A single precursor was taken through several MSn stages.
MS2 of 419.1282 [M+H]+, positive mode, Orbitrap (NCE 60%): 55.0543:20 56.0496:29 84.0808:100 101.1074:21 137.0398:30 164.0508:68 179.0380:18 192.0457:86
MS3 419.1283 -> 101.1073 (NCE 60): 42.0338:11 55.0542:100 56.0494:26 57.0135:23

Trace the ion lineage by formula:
C20H21ClFN4O3+ -(C15H8ClFN2O3)-> C5H13N2+
Anyone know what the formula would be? C20H20ClFN4O3. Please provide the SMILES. COc1ccc(F)c2[nH]c(C(=O)NC3CCN(C(=O)c4cc(Cl)c[nH]4)CC3)cc12.
